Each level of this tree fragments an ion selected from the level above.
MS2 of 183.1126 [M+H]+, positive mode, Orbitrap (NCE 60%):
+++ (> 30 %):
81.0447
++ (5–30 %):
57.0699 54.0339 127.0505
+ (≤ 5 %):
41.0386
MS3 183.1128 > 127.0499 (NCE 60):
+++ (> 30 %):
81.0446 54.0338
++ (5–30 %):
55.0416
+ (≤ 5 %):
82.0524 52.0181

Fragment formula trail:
C9H15N2O2+ -(C4H8)-> C5H7N2O2+
Molecular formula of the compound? C9H14N2O2
2D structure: CC(C)(C)n1cc(CC(=O)O)cn1
